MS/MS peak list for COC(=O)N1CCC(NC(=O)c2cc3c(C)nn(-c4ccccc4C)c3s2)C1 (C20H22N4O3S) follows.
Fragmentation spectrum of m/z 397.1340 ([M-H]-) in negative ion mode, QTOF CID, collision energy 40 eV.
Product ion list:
94.984:11 136.011:18 186.038:2 227.065:100
Ion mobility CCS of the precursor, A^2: 208.7
